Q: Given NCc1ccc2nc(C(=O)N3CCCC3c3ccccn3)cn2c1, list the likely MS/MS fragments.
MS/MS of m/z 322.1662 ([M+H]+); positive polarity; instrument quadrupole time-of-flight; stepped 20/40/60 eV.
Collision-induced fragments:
78.0339 5 (C5H4N+)
92.0497 12 (C6H6N+)
117.0577 15 (C8H7N+)
119.0609 19 (C7H7N2+)
129.0448 3 (C8H5N2+)
132.0810 21 (C9H10N+)
145.0400 4 (C8H5N2O+)
146.0717 7 (C8H8N3+)
147.0917 2 (C9H11N2+)
148.0892 2
158.0475 4
174.0669 100 (C9H8N3O+)
191.0929 3 (C9H11N4O+)
322.1665 95 (C18H20N5O+)
CCS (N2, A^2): 176.3
